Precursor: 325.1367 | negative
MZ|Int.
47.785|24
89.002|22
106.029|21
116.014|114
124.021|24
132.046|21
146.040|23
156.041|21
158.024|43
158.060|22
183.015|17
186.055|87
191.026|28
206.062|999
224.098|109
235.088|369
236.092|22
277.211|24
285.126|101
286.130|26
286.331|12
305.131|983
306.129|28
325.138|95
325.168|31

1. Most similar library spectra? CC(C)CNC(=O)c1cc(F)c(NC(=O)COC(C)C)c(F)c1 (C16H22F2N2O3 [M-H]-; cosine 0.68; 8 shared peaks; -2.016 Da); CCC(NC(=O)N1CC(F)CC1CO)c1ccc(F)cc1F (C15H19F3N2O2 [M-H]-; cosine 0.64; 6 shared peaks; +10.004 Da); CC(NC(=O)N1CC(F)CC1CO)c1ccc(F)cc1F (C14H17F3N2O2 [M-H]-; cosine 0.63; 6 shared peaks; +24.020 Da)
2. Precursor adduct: [M-H]-
3. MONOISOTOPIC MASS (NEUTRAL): 326.1442
4. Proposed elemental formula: C16H20F2N2O3
5. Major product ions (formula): 305.131 C16H18FN2O3-; 285.126 C16H17N2O3-; 235.088 C12H12FN2O2-; 206.062 C11H9FNO2-; 186.055 C11H8NO2-
6. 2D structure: CC(C)CNC(=O)c1cc(F)c(NC(=O)C2CCCO2)c(F)c1
7. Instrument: Bruker timsTOF Pro 2
8. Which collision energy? stepped 20/40/60 eV
9. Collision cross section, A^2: 196.9
